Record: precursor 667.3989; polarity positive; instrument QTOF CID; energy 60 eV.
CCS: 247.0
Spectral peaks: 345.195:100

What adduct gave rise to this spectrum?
[2M+Na]+
Which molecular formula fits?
C21H26N2O
